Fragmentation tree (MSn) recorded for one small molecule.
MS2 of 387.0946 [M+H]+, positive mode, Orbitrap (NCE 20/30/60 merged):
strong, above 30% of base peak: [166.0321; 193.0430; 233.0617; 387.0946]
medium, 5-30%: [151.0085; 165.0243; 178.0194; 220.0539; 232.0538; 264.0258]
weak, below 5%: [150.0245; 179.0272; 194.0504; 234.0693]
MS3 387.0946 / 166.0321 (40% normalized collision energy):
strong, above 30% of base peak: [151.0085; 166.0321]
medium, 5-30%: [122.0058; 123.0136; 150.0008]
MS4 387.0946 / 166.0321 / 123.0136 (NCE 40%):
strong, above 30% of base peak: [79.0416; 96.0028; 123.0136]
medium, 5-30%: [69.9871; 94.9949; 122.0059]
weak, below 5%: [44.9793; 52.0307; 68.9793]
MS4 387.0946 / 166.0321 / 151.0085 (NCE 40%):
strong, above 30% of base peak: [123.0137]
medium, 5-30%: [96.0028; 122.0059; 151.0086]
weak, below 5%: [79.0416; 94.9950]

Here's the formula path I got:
C18H19N4O2S2+, minus C10H11N3OS gives C8H8NOS+, minus C2H3O gives C6H5NS+
C18H19N4O2S2+, minus C10H11N3OS gives C8H8NOS+, minus CH3 gives C7H5NOS+
FORMULA	C18H18N4O2S2
SMILES	COc1ccc2c(c1)SCC(NNC1=Nc3ccc(OC)cc3SC1)=N2
